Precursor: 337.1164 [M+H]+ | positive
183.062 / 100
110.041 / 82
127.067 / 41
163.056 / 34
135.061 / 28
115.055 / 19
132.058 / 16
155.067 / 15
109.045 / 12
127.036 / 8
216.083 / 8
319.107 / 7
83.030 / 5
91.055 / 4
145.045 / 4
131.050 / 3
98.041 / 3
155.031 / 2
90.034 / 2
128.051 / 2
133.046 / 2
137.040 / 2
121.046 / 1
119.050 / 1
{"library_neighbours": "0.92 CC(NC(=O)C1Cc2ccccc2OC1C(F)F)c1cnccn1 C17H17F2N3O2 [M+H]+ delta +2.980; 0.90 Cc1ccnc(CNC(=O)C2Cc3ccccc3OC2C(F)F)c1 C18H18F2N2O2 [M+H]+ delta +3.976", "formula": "C17H15F3N2O2", "fragments": "319.107 C17H14F3N2O+, 155.067 C9H9F2+, 145.045 C10H6F+, 135.061 C9H8F+, 110.041 C3H6F2NO+, 109.045 C7H6F+, 91.055 C7H7+, 83.030 C2H5F2O+", "neutral_losses": "H2O (water) to 319.107", "groups": "amide; benzene ring; pyridine; aryl fluoride", "smiles": "O=C(NCc1ncccc1F)C1Cc2ccccc2OC1C(F)F", "instrument": "Bruker timsTOF Pro 2", "collision_energy": "40 eV", "ccs": "171.8"}
